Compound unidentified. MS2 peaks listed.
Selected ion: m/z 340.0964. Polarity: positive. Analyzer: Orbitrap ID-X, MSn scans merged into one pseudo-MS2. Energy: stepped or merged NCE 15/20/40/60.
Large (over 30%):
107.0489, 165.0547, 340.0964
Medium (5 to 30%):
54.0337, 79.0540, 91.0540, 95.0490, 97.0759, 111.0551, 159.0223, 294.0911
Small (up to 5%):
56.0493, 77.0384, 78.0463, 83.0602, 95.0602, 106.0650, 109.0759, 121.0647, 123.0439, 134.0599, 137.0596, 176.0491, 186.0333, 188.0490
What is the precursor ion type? [M+H]+
Deduce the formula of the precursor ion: C14H18N3O5S+
Peak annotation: 294.0911 C13H16N3O3S+; 165.0547 C9H9O3+; 107.0489 C7H7O+
Ion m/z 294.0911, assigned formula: C13H16N3O3S+
State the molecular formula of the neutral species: C14H17N3O5S
Sum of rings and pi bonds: 8
Enter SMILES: Cc1cnn(C)c1S(=O)(=O)NCc1cccc(OCC(=O)O)c1
